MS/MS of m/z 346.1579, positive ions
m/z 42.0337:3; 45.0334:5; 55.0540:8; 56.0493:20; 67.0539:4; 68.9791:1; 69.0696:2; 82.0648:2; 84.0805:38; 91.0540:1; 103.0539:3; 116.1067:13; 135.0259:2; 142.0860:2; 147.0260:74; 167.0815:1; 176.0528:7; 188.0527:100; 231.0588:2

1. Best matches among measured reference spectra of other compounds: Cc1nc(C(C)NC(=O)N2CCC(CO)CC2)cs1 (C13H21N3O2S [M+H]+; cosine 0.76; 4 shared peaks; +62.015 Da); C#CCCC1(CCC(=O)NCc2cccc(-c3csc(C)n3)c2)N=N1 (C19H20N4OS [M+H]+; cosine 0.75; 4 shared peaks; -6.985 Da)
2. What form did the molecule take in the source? [M+H]+
3. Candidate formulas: C13H24ClN7S (+1.1 ppm), C18H23N3O2S (-1.4 ppm), C14H26ClF2NO4 (-3.5 ppm), C19H24NO3P (+3.6 ppm), C12H29Cl2N5S (-4.2 ppm); 29 CHNOPSFCl formulas within 5 ppm
4. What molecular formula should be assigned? C18H23N3O2S
5. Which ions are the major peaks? 188.0527 C11H10NS+, 176.0528 C10H10NS+, 116.1067 C6H14NO+, 84.0805 C5H10N+, 67.0539 C5H7+, 56.0493 C3H6N+, 55.0540 C4H7+, 45.0334 C2H5O+
6. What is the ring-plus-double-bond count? 9
7. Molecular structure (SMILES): COCC1CCN(C(=O)NCc2ccc(-c3csc(C)n3)cc2)C1
8. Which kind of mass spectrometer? Orbitrap ID-X
9. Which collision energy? NCE 60
